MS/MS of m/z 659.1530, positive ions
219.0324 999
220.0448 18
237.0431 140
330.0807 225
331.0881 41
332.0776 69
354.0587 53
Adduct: [2M+H]+
Neutral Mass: 329.0731
Formula: C17H13ClFN3O
Instrument: Bruker timsTOF Pro 2
Collision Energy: 40 eV
Ccs: 265.5
